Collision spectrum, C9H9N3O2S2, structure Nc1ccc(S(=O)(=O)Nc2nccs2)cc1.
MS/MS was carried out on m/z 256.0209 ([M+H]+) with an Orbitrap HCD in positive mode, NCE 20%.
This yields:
          MZ     Relative          ion
--------------------------------------
     92.0495          8.6       C6H6N+
    101.0168          4.6     C3H5N2S+
    108.0444         12.5
    156.0114        100.0    C6H6NO2S+
    256.0211         15.1 C9H10N3O2S2+
